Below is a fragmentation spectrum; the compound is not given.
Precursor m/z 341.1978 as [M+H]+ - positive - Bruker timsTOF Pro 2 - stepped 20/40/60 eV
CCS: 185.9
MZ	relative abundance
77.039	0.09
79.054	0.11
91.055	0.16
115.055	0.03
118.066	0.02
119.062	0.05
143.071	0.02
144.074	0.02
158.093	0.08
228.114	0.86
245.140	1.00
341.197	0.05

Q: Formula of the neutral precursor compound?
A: C19H24N4O2
Q: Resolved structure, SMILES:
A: c1(-n2nc(C(=O)NC3C=CC(CO)C3)nc2C)ccccc1C(C)C
